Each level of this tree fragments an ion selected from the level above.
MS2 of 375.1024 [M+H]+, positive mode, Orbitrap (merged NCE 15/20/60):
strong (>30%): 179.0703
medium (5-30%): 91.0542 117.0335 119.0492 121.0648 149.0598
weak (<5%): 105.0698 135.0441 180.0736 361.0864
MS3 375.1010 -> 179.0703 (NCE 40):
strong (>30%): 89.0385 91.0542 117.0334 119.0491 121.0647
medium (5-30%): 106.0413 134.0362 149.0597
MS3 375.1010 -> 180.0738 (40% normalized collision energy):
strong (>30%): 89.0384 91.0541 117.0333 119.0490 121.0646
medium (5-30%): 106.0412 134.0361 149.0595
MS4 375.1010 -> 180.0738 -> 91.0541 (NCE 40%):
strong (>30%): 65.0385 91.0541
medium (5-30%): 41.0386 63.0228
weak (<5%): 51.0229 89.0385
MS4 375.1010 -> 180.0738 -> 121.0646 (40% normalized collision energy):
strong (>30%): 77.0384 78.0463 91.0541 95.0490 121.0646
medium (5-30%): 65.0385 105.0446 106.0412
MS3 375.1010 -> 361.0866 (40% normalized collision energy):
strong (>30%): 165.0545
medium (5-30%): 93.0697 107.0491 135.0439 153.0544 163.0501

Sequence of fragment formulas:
C18H19N2O5S+ -(C8H8N2O2S)-> C10H11O3+
C18H19N2O5S+ -(CH2)-> C17H17N2O5S+
Q: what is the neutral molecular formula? C18H18N2O5S
Report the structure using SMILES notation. COC(=O)c1ccc(OC)c(CN2C=NS(=O)(=O)c3ccc(C)cc32)c1
